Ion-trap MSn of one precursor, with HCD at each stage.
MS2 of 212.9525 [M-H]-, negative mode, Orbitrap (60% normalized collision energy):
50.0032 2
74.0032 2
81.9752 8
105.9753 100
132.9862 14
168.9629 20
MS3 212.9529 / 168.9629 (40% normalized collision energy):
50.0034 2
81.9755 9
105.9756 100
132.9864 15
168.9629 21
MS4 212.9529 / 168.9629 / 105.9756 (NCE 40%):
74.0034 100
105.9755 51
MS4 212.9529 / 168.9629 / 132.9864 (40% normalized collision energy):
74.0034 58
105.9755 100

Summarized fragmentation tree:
C7H2ClN2O2S-, minus CO2 gives C6H2ClN2S-, minus ClH gives C6HN2S-
Q: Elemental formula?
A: C7H3ClN2O2S
Q: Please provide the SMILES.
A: O=C(O)c1cc2c(Cl)ncnc2s1
Q: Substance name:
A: 4-CHLOROTHIENO[2,3-D]PYRIMIDINE-6-CARBOXYLIC ACID
